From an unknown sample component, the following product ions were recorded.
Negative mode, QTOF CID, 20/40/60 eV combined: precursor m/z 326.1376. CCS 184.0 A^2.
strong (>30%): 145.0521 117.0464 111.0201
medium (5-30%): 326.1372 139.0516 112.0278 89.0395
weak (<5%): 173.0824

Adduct [M-H]- -> M = 326.1376 + 1.0073 = 327.1449 Da
Mass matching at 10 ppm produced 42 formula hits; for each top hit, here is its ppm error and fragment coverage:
C15H17N7O2 +1.5 ppm, 100%
C12H18FN7O3 -2.0 ppm, 100%
C13H22N5O3P -3.5 ppm, 100%
C14H22ClN5O2 -4.1 ppm, 100%
C14H21N3O6 +5.6 ppm, 100%
Product-ion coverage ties C15H17N7O2 with C14H21N3O6; formula assigned as C15H17N7O2 (+1.5 ppm, RDBE 11).
Breaking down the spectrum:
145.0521 C7H5N4-, loss of C8H11N3O2
139.0516 C6H7N2O2-, loss of C9H9N5
Which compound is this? N-[1-(3-methyl-1,2,4-oxadiazol-5-yl)ethyl]-2-(5-phenyl-2H-1,2,3,4-tetrazol-2-yl)propanamide, C15H17N7O2, SMILES Cc1noc(C(C)NC(=O)C(C)n2nnc(-c3ccccc3)n2)n1.
